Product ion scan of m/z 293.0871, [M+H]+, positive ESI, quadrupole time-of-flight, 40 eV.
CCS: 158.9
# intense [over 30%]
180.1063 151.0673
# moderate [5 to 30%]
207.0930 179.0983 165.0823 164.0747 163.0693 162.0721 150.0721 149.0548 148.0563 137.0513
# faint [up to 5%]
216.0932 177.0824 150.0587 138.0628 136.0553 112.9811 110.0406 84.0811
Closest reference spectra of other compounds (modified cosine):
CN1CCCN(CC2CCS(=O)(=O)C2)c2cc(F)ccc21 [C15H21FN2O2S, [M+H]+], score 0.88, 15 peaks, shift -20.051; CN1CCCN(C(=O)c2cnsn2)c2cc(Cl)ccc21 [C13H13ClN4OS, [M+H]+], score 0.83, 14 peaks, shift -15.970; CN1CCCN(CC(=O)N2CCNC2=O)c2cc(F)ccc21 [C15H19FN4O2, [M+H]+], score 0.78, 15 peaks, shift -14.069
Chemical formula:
C13H13FN4OS
Enter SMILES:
CN1CCCN(C(=O)c2cnsn2)c2cc(F)ccc21
